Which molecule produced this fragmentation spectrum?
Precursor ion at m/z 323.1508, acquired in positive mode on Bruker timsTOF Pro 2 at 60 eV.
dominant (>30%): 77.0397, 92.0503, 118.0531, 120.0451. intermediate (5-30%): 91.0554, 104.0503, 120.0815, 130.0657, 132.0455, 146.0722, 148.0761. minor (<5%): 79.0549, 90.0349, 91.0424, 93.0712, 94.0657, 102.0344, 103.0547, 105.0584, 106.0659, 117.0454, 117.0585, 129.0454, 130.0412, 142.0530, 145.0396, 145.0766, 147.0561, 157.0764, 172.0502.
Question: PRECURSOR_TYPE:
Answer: [M+H]+
Question: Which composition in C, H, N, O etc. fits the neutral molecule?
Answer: C18H18N4O2
Question: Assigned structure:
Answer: CCN(C(=O)C1=NN(c2ccccc2)C(=O)CN1)c1ccccc1
